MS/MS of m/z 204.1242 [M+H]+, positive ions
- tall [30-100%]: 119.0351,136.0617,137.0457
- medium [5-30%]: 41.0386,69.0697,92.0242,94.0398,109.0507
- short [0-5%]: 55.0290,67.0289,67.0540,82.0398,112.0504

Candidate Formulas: C10H13N5 (-0.8 ppm)
Formula: C10H13N5
Instrument: Orbitrap ID-X
Collision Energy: 60% (normalized)
